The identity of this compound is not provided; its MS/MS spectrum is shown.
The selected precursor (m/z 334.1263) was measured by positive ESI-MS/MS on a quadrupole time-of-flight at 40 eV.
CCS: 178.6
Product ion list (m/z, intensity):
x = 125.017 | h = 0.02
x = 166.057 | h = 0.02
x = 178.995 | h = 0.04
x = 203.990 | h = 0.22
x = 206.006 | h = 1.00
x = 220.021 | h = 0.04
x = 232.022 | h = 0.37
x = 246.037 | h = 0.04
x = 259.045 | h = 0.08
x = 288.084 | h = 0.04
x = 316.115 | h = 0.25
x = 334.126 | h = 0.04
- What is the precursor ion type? [M+H]+
- Neutral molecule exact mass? 333.1181
- State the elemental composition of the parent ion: C13H24N3O3S2+
- Give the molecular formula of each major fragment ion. 316.115 C13H22N3O2S2+; 288.084 C11H18N3O2S2+; 246.037 C8H12N3O2S2+; 232.022 C7H10N3O2S2+; 220.021 C6H10N3O2S2+
- What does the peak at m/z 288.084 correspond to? C11H18N3O2S2+
- Neutral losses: H2O (water) to 316.115
- Predicted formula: C13H23N3O3S2
- What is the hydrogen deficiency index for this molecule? 4
- Substructures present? alcohol; aniline nitrogen; sulfonamide; piperidine; thiazole
- Suggested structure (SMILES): Cc1nc(N2CCC(C(C)(C)C)C(O)C2)sc1S(N)(=O)=O
